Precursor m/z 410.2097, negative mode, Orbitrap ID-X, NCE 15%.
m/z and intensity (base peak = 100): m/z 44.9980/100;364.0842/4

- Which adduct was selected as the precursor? [M+HCOO]-
- Neutral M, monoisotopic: 365.2115
- Candidate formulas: C19H28FN3O3 (+0.1 ppm), C21H32ClNO2 (-1.8 ppm), C19H31ClF3N (+4.9 ppm), C14H31N5O4S (+5.0 ppm); 19 CHNOPSFCl formulas within 5 ppm
- Elemental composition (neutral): C19H28FN3O3
- Precursor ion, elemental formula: C20H29FN3O5-
- Enter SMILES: COc1ccccc1C(CNC(=O)N1CCC(F)(CO)C1)N1CCCC1
